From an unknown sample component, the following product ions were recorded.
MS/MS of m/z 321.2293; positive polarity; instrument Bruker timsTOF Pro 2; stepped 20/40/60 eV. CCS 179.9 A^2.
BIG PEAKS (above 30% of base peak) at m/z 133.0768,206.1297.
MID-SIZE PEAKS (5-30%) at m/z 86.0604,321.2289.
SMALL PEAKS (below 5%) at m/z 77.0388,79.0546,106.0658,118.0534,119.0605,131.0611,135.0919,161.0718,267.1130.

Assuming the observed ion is [M+H]+, M is 321.2293 - 1.0073 = 320.2220 Da.
11 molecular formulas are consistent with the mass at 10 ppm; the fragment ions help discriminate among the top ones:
C14H29FN4O3 -1.1 ppm, 4%
C17H28N4O2 +2.5 ppm, 98%
C12H29ClN8 +5.2 ppm, 61%
C10H25FN10O +7.3 ppm, 67%
Of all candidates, C17H28N4O2 explains the product ions best (+2.5 ppm, RDBE 6).
Diagnostic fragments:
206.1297 C11H16N3O+, loss of C6H13NO
133.0768 C8H9N2+, loss of C9H20N2O2
106.0658 C7H8N+, loss of C10H21N3O2
86.0604 C4H8NO+, loss of C13H21N3O
79.0546 C6H7+, loss of C11H22N4O2
Record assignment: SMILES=CCC(CC)C(=O)NC1CCCc2cn(CC(=O)N(C)C)nc21; formula=C17H28N4O2
